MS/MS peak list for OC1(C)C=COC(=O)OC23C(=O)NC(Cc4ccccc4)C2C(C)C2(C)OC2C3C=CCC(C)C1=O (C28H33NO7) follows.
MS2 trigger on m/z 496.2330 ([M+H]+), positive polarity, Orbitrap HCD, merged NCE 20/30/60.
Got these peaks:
91.0541 : 100%
93.0698 : 14%
105.0696 : 20%
120.0807 : 32%
125.0594 : 17%
131.0854 : 16%
159.0804 : 32%
240.1389 : 86%
247.1486 : 14%
258.1493 : 25%
290.1552 : 26%
336.1969 : 15%
388.2294 : 14%
398.2138 : 16%
416.2238 : 21%
434.2355 : 18%
